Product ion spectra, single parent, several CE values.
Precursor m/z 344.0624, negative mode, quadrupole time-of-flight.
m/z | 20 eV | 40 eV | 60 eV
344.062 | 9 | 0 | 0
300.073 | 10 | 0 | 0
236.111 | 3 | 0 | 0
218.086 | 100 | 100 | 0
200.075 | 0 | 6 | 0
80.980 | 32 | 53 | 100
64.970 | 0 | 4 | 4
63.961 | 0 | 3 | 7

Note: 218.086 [C9H16NO3S-] is the top peak at low CE, replaced by 80.980 [C4HS-] once the energy is high.
ADDUCT	[M-H]-
FORMULA	C14H19NO5S2
SMILES	O=C(O)c1csc(S(=O)(=O)NC(C2CC2)C2CCCCO2)c1
